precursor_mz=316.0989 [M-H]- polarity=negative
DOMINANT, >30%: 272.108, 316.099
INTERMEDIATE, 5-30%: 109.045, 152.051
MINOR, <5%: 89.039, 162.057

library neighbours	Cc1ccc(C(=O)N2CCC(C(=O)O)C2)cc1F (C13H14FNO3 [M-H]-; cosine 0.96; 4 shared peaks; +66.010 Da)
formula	C17H16FNO4
smiles	COCc1cc(NC(=O)c2cc(F)ccc2C)cc(C(=O)O)c1
instrument	Bruker timsTOF Pro 2
collision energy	stepped 20/40/60 eV
ccs	197.3
